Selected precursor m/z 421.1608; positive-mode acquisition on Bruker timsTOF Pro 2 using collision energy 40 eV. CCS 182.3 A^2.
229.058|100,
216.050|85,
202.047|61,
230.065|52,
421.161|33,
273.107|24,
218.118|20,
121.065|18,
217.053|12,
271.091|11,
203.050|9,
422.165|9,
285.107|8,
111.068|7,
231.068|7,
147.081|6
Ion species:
[M+H]+
Which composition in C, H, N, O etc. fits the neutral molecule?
C19H19F3N6O2
Contained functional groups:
amide, benzene ring, piperazine, pyrimidine, trifluoromethyl
2D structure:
Cc1ccc(OCC(=O)N2CCN(c3cc(C(F)(F)F)nc4ncnn34)CC2)cc1
Compound:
2-(4-methylphenoxy)-1-{4-[5-(trifluoromethyl)-[1,2,4]triazolo[1,5-a]pyrimidin-7-yl]piperazin-1-yl}ethan-1-one
